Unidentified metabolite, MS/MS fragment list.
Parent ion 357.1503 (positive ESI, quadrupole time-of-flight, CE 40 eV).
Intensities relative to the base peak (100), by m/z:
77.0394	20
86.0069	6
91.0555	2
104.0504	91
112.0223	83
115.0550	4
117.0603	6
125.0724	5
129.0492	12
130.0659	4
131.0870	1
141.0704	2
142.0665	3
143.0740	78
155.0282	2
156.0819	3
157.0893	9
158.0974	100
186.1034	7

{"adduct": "[M+H]+", "fragments": "129.0492 C5H9N2S+; 112.0223 C5H6NS+; 77.0394 C6H5+", "formula": "C17H20N6OS", "smiles": "c1csc(C(C)NC(=O)NC(C)(C)c2cn(-c3ccccc3)nn2)n1"}
